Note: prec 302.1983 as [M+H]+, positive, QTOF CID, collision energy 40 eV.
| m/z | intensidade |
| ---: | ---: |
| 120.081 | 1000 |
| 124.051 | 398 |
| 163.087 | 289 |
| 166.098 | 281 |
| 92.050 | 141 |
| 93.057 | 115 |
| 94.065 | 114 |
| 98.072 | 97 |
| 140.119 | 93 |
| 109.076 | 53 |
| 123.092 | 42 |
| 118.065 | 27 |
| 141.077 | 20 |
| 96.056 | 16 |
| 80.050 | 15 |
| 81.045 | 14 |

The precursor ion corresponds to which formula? C16H24N5O+
What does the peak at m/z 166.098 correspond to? C8H12N3O+
Which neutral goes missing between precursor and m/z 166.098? C8H12N2
Empirical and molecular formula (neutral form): C16H23N5O
SMILES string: CC(Cc1cccnc1)NC(=O)Nc1cn(C)nc1C(C)C
